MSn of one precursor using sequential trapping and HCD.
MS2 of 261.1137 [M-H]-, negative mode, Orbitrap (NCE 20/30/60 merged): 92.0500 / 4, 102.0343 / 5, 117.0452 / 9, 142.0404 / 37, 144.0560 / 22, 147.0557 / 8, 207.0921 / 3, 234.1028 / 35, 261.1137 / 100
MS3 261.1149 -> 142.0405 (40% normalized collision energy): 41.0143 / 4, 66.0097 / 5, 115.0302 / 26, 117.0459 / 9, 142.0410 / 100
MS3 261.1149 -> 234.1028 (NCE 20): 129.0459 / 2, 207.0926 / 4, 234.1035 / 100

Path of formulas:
C16H13N4- -(C8H9N)-> C8H4N3-
C16H13N4- -(CHN)-> C15H12N3-
What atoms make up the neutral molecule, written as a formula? C16H14N4
What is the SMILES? c1cncc(C2CC2Nc2ncnc3ccccc23)c1
